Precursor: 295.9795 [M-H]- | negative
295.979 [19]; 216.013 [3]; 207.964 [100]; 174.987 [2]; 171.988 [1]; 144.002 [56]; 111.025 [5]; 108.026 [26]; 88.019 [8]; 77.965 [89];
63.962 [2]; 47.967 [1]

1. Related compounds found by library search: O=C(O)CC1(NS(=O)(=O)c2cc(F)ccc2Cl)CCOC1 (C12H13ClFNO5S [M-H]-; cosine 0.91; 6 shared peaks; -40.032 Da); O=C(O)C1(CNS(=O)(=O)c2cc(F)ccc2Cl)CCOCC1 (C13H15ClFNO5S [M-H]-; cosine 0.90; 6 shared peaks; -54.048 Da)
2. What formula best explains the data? C9H9ClFNO5S
3. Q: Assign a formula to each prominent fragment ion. 207.964 C6H4ClFNO2S-; 77.965 NO2S-
4. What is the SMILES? O=C(O)C(O)CNS(=O)(=O)c1cc(F)ccc1Cl
5. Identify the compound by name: (2S)-3-(2-chloro-5-fluorobenzenesulfonamido)-2-hydroxypropanoic acid
6. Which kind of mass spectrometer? Orbitrap ID-X, MSn scans merged into one pseudo-MS2
7. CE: NCE 20/30/40/60 merged
